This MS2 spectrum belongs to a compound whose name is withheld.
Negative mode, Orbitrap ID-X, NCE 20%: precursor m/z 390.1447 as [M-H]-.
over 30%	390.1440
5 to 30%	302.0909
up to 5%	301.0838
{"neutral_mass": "391.1532", "precursor_ion": "C22H20N3O4-", "formula": "C22H21N3O4", "rdbe": "14", "class": "Benzodiazines", "groups": "aniline nitrogen; benzene ring; pyrimidine; alkyne", "smiles": "c12cc3ncnc(Nc4cccc(C#C)c4)c3cc1OCCOCCOCCO2", "name": "Icotinib"}
